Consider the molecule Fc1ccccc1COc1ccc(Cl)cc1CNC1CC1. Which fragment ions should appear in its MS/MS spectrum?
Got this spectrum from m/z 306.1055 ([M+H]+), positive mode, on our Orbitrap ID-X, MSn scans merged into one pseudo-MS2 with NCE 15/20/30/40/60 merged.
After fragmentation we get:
[57.013,11.8]
[63.023,5.1]
[83.029,23.7]
[109.045,100.0]
[165.070,7.4]
[213.071,5.5]
[249.048,40.3]
[306.105,17.9]
